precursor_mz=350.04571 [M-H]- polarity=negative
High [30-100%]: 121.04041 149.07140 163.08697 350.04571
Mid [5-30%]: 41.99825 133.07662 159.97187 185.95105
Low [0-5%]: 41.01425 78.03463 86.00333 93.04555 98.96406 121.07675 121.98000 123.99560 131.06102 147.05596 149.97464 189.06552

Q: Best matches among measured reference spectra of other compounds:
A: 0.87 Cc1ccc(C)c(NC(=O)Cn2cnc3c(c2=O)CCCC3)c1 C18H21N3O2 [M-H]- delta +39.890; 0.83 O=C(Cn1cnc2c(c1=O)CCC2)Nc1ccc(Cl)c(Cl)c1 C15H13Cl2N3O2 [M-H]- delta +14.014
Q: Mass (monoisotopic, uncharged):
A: 351.0541
Q: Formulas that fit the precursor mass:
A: C16H15Cl2N3O2 (-3.3 ppm), C8H14F4N5O2PS (-3.4 ppm), C10H12F2N5O5P (-4.1 ppm), C12H11Cl2N9 (+4.4 ppm); 61 CHNOPSFCl formulas within 5 ppm
Q: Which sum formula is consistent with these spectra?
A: C16H15Cl2N3O2
Q: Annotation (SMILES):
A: n1(CC(=O)Nc2ccc(Cl)c(Cl)c2)cnc2c(c1=O)CCCC2
Q: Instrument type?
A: Orbitrap ID-X, MSn scans merged into one pseudo-MS2
Q: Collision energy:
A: stepped or merged NCE 20/40/45/60
